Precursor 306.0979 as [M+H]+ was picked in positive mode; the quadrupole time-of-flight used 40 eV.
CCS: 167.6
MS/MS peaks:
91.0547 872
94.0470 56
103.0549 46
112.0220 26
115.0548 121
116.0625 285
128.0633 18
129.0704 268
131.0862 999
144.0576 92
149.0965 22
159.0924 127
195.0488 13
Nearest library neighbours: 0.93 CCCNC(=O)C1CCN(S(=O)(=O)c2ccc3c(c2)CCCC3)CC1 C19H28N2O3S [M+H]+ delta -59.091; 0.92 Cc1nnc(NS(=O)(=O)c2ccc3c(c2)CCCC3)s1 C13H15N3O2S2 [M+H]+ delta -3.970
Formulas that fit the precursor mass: C13H17F2NO3S (+3.0 ppm), C13H12FN5O3 (-5.9 ppm), C7H18F2N5O2PS (+6.3 ppm), C8H15F4N5OS (-8.9 ppm), C9H20ClNO8 (+9.4 ppm); 44 CHNOPSFCl formulas within 10 ppm
Deduce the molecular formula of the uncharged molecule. C13H17F2NO3S
Which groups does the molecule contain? alcohol; sulfonamide; benzene ring
Which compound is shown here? N-(2,2-difluoro-3-hydroxypropyl)-5,6,7,8-tetrahydronaphthalene-2-sulfonamide
Q: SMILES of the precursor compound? O=S(=O)(NCC(F)(F)CO)c1ccc2c(c1)CCCC2
